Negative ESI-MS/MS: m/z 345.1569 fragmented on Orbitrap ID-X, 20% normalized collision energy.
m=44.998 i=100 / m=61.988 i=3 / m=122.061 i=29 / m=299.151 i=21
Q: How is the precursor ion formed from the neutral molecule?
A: [M+HCOO]-
Q: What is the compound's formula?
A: C16H20N4O2
Q: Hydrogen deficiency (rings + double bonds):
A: 9
Q: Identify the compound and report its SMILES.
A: COc1cccc(NC(=O)NC2CCCc3nn(C)cc32)c1
